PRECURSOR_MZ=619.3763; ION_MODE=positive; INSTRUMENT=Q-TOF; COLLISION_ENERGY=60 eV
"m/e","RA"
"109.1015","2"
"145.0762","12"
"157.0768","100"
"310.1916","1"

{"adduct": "[2M+H]+", "neutral_mass": "309.1841", "formula": "C19H23N3O", "fragments": "157.0768 C10H9N2+; 145.0762 C9H9N2+", "smiles": "O=C(NCc1ccc(-c2c[nH]cn2)cc1)C1CCC2(CC1)CC2"}
